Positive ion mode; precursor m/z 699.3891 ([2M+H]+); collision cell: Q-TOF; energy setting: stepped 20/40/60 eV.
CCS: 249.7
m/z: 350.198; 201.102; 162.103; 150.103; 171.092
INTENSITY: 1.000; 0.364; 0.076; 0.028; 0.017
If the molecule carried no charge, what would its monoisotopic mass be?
349.1903
Q: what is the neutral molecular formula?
C20H23N5O
Can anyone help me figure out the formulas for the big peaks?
350.198 C20H24N5O+; 201.102 C12H13N2O+; 162.103 C9H12N3+
Structure, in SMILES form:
c1(C#N)cccc(C2CN(Cc3nnc(C4CC4)n3C3CC3)CCO2)c1
